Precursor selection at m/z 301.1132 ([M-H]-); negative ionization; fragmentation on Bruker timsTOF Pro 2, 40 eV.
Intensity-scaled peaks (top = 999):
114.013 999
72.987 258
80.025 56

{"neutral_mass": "302.1201", "candidate_formulas": "C15H18N4OS (+1.1 ppm), C13H25Cl2FO2 (-3.6 ppm), C12H16F6N2 (-4.3 ppm), C9H21Cl2FN6 (+5.3 ppm), C7H14F4N8O (-7.3 ppm); 39 CHNOPSFCl formulas within 10 ppm", "formula": "C15H18N4OS", "precursor_ion": "C15H17N4OS-", "smiles": "Cc1nnc(NC(=O)NC(Cc2ccccc2)C2CC2)s1"}
